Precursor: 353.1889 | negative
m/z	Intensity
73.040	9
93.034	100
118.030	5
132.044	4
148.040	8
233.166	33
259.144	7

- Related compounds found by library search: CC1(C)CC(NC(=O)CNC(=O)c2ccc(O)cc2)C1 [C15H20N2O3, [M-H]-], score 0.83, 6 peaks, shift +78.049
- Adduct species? [M-H]-
- Which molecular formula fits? C21H26N2O3
- Precursor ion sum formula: C21H25N2O3-
- Output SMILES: CC(C)C(CNC(=O)CNC(=O)c1ccc(O)cc1)Cc1ccccc1
- Identified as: N-(2-benzyl-3-methylbutyl)-2-[(4-hydroxyphenyl)formamido]acetamide
- Instrument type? Bruker timsTOF Pro 2
- CE: 40 eV
- CCS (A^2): 190.9
